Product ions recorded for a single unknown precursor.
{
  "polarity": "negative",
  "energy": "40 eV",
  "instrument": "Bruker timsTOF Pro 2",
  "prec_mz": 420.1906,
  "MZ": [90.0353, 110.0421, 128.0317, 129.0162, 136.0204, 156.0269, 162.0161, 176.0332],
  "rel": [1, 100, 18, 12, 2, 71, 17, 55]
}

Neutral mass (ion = [M-H]-): 420.1906 + 1.0073 = 421.1979 Da.
Formula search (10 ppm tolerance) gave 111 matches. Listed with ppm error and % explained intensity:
C22H26F3N3O2 +0.4 ppm, 100%
C16H28FN5O7 +1.4 ppm, 100%
C17H24FN9O3 -1.8 ppm, 100%
C25H25F2N3O +3.1 ppm, 100%
Fragment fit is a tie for C22H26F3N3O2 and C16H28FN5O7. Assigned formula C22H26F3N3O2 (+0.4 ppm, RDBE 10).
Observed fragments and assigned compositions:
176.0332 C7H5F3NO-, loss of C15H20N2O
156.0269 C7H4F2NO-, loss of C15H21FN2O
129.0162 C6H3F2O-, loss of C16H22FN3O
128.0317 C6H4F2N-, loss of C16H21FN2O2
Structure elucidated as FC(F)(F)c1ccc(=O)n(CC(=O)NCc2ccccc2CN2CCCC(C)C2)c1; its formula is C22H26F3N3O2.
